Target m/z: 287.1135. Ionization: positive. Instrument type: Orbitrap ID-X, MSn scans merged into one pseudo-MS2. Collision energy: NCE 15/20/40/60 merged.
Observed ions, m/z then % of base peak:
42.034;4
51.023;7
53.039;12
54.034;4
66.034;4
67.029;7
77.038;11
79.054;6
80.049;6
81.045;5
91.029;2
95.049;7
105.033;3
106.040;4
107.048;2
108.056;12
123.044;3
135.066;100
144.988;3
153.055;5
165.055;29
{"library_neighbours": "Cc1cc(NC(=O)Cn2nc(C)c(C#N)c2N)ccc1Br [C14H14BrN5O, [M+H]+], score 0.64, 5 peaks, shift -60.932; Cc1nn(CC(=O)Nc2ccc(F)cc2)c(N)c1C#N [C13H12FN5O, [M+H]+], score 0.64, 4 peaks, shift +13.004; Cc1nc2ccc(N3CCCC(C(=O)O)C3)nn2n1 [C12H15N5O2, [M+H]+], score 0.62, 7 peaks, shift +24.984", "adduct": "[M+H]+", "neutral_mass": "286.1066", "candidate_formulas": "C11H18ClF3N2O (+0.9 ppm), C14H14N4O3 (-1.3 ppm), C13H22Cl2F2 (-1.5 ppm), C13H18O7 (+3.4 ppm); 18 CHNOPSFCl formulas within 5 ppm", "formula": "C14H14N4O3", "fragments": "165.055 C9H9O3+, 135.066 C6H7N4+, 108.056 C5H6N3+, 95.049 C6H7O+, 77.038 C6H5+", "rdbe": "10", "smiles": "COc1cc2c(cc1CNc1n[nH]c(C)c1C#N)OCO2"}
